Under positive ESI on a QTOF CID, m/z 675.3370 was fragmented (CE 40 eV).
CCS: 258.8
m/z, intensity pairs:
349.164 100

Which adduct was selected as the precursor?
[2M+Na]+
Give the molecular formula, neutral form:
C18H22N4O2
Double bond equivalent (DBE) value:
10
